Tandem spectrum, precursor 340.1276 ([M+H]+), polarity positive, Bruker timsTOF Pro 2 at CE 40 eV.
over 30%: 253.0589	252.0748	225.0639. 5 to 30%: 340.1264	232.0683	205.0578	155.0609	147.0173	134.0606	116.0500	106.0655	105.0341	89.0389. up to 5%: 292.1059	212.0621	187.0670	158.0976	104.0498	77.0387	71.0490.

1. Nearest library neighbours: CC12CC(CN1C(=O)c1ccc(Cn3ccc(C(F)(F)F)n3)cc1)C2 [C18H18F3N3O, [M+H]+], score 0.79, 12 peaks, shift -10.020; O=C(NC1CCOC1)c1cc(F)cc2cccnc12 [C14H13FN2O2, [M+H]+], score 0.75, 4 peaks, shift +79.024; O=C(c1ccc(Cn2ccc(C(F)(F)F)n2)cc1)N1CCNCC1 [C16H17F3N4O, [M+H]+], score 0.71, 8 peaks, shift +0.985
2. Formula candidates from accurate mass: C16H16F3N3O2 (+2.5 ppm), C12H23FN3O3PS (+6.3 ppm), C10H21ClF3N3O4 (+9.0 ppm); 64 CHNOPSFCl formulas within 10 ppm
3. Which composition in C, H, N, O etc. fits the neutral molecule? C16H16F3N3O2
4. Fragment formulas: 253.0589 C12H8F3N2O+, 252.0748 C12H9F3N3+, 225.0639 C11H8F3N2+
5. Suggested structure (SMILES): C(c1ccc(C(=O)NC2(C)COC2)cc1)n1ccc(C(F)(F)F)n1
